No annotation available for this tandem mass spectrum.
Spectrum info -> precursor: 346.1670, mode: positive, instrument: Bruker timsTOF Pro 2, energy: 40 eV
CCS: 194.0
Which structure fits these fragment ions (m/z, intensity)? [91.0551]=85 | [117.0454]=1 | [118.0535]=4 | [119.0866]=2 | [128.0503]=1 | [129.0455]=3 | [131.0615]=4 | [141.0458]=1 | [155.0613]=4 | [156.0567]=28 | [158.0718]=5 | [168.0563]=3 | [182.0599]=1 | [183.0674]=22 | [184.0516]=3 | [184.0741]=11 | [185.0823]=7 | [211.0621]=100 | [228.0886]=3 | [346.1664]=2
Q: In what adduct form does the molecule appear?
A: [M+H]+
Q: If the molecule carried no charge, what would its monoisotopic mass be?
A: 345.1590
Q: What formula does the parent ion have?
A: C20H20N5O+
Q: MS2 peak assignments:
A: 211.0621 C11H7N4O+; 185.0823 C10H9N4+; 183.0674 C10H7N4+; 156.0567 C9H6N3+; 91.0551 C7H7+
Q: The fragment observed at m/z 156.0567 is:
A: C9H6N3+
Q: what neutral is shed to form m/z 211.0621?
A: C9H13N
Q: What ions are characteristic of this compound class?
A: 91.0551 = benzyl/tropylium
Q: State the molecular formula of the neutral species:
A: C20H19N5O
Q: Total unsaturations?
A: 14
Q: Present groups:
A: amide; aniline nitrogen; nitrile; benzene ring; pyrazole
Q: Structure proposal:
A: CC(CNC(=O)c1ccc(-n2ncc(C#N)c2N)cc1)c1ccccc1
